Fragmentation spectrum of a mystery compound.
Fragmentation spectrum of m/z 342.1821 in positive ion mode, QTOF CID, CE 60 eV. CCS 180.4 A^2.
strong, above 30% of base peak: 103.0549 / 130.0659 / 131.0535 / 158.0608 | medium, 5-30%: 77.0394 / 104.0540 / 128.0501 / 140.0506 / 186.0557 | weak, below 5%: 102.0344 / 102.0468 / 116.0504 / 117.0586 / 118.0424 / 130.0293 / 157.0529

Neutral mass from [M+H]+: 342.1821 - 1.0073 = 341.1748 Da.
Formula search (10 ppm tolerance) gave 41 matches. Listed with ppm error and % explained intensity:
C12H23N9OS +0.6 ppm, 85%
C19H23N3O3 +2.6 ppm, 87%
C13H24N7O2P +5.6 ppm, 77%
C12H20FN9O2 +7.1 ppm, 77%
C24H23NO -9.2 ppm, 83%
Record: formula C19H23N3O3; mass accuracy +2.6 ppm; RDBE 10; chosen by fragment support.
Formulas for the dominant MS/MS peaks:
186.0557 C11H8NO2+, loss of C8H16N2O
158.0608 C10H8NO+, loss of C9H16N2O2
140.0506 C10H6N+, loss of C9H18N2O3
130.0659 C9H8N+, loss of C10H16N2O3
77.0394 C6H5+, loss of C13H19N3O3
Cleaved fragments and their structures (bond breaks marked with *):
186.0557 *C(=O)c1ccc(-c2ccco2)nc1C
158.0608 *c1ccc(-c2ccco2)nc1C
Structure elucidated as CCC(=O)NC1CCCN(C(=O)c2ccc(-c3ccco3)nc2C)C1; its formula is C19H23N3O3.
Note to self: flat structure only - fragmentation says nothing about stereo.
